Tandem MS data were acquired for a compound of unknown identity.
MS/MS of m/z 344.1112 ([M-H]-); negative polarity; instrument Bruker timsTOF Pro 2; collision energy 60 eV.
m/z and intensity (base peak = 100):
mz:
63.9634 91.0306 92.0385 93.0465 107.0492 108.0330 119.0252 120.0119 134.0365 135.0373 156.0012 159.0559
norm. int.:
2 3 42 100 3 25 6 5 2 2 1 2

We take [M-H]-, so the intact neutral weighs 344.1112 + 1.0073 = 345.1185 Da.
67 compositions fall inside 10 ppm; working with C14H23N3O3S2 (+1.1 ppm; RDBE 5).
Going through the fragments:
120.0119 C3H6NO2S-, loss of C11H16N2OS
119.0252 C6H3N2O-, loss of C8H19NO2S2
93.0465 C5H5N2-, loss of C9H17NO3S2
92.0385 C5H4N2-, loss of C9H18NO3S2
91.0306 C5H3N2-, loss of C9H19NO3S2
Possible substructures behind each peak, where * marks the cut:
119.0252 *C(=O)Nc1ccc(*)cn1
93.0465 *Nc1ccc(*)cn1
92.0385 *Nc1ccc(*)cn1
91.0306 *Nc1ccc(*)cn1
Note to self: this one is CCC(SC)C(=O)Nc1ccc(S(=O)(=O)NC(C)(C)C)cn1, C14H23N3O3S2.
